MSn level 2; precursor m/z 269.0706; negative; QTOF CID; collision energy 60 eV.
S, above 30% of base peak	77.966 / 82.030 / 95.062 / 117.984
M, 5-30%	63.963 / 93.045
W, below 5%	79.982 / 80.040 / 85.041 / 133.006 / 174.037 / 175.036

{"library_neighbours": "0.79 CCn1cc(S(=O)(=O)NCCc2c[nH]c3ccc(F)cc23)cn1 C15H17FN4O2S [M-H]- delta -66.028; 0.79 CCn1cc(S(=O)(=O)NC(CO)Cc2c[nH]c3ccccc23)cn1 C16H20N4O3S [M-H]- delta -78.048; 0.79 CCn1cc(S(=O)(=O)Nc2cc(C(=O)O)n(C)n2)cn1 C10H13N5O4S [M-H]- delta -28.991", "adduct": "[M-H]-", "formula": "C10H14N4O3S", "smiles": "Cc1nn(C)cc1S(=O)(=O)NCc1ocnc1C"}
